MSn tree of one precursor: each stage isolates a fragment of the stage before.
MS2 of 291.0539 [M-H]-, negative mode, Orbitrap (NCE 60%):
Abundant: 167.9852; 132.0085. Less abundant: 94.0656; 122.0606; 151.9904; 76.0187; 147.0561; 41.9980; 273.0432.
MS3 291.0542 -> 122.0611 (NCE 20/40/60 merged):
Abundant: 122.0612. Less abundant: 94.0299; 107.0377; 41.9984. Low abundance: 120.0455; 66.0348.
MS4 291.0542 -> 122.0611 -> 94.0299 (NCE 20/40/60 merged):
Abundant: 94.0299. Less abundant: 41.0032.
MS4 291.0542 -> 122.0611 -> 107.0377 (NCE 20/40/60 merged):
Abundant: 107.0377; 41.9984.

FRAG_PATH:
C14H12ClN2O3- -(C7H4ClNO2)-> C7H8NO- -(C2H4)-> C5H4NO-
C14H12ClN2O3- -(C7H4ClNO2)-> C7H8NO- -(CH3)-> C6H5NO-
{"formula": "C14H13ClN2O3", "smiles": "CCc1cc(C(=O)Nc2ccc(Cl)cc2O)cc(=O)[nH]1"}
